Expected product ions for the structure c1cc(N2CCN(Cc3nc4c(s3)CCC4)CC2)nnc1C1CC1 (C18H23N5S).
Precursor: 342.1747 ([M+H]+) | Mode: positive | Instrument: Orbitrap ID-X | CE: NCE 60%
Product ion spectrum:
strong:
162.102 [C9H12N3+] 138.037 [C7H8NS+]
medium:
205.144 [C11H17N4+] 188.118 [C11H14N3+] 136.086 [C7H10N3+] 97.010
weak:
160.086 [C9H10N3+] 148.086 [C8H10N3+] 111.026 94.065 83.060 [C4H7N2+] 82.065 [C5H8N+] 80.049 [C5H6N+]
